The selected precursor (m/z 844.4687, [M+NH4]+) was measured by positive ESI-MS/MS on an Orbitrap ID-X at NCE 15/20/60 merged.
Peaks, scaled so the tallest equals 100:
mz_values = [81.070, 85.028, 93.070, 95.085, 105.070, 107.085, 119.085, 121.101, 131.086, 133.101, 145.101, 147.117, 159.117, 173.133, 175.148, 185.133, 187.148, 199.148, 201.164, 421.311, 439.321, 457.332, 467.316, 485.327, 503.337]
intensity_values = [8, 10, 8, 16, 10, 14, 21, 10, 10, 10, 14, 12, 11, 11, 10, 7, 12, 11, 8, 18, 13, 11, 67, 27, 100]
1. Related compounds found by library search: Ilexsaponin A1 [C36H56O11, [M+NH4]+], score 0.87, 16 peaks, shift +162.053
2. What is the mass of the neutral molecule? 826.4351
3. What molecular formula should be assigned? C42H66O16
4. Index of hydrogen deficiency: 10
5. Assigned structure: O=C(OC1OC(COC2OC(CO)C(O)C(O)C2O)C(O)C(O)C1O)C12CCC(C)C(C)(O)C1C1=CCC3C4(C)CCC(O)C(C)(C(=O)O)C4CCC3(C)C1(C)CC2
